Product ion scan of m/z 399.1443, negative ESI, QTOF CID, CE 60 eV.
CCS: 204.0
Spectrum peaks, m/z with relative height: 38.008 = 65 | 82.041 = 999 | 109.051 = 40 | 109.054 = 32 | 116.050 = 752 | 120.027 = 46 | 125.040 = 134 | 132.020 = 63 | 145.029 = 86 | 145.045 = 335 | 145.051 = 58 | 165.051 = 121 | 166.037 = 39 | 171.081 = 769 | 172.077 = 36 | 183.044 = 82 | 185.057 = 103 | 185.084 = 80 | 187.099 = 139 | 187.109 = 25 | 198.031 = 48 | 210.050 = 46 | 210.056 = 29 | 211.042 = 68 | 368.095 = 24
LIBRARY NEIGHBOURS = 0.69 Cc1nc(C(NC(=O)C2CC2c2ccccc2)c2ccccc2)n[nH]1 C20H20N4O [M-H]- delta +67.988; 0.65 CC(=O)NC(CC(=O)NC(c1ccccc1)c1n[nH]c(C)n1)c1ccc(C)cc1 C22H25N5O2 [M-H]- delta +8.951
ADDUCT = [M-H]-
FORMULA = C21H19F3N4O
FRAGMENTS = 145.045 C10H6F-; 116.050 C8H6N-; 82.041 C3H4N3-
